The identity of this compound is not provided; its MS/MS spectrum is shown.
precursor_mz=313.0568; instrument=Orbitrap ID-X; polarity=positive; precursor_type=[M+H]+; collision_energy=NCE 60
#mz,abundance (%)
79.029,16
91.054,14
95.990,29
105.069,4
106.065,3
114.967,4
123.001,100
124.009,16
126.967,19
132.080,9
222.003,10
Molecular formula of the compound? C15H12N4S2
Can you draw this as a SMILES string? c1cccc(CCc2nnc3sc(-c4cccs4)nn23)c1
